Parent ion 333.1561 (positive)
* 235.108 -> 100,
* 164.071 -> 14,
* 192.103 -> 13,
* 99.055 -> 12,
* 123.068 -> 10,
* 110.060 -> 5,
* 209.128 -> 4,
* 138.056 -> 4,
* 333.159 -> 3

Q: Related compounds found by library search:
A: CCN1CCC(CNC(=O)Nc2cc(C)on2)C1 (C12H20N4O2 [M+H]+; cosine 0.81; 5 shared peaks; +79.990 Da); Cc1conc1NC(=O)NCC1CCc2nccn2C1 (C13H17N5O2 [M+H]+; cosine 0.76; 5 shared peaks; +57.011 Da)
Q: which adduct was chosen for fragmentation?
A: [M+H]+
Q: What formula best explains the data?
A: C16H20N4O4
Q: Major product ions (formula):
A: 235.108 C12H15N2O3+; 209.128 C11H17N2O2+; 192.103 C11H14NO2+; 164.071 C9H10NO2+; 138.056 C7H8NO2+; 110.060 C6H8NO+; 99.055 C4H7N2O+
Q: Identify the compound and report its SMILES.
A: C1(c2ccnc(OC)c2)OCCCC1NC(=O)Nc1cc(C)on1
Q: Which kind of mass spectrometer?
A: Bruker timsTOF Pro 2
Q: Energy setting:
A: stepped 20/40/60 eV
Q: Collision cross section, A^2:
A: 177.3
